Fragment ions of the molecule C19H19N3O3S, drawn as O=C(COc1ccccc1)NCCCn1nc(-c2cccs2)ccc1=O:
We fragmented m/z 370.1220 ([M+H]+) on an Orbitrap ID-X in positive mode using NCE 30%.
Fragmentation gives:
# Ion m/z, I, Annotation
99.068, 5, C5H9NO+
144.081, 3, C10H10N+
191.027, 2, C9H7N2OS+
192.102, 100, C11H14NO2+
219.059, 47, C11H11N2OS+
261.102, 2, 
370.122, 3, C19H20N3O3S+
